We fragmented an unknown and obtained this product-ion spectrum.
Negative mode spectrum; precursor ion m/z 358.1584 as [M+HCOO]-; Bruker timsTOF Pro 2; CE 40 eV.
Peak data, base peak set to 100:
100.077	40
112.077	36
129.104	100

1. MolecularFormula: C15H21F2N3O2
2. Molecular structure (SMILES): CC(C)NC(=O)CCNC(=O)NCCc1cccc(F)c1F
3. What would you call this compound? 3-({[2-(2,3-difluorophenyl)ethyl]carbamoyl}amino)-N-(propan-2-yl)propanamide
